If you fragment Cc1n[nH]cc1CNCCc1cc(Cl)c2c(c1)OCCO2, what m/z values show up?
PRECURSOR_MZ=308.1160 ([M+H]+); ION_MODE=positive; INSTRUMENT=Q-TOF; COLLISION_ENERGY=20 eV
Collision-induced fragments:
95.060	100	C5H7N2+
197.036	22	C10H10ClO2+
214.062	23	C10H13ClNO2+
226.063	12	C11H13ClNO2+
291.090	3	C15H16ClN2O2+
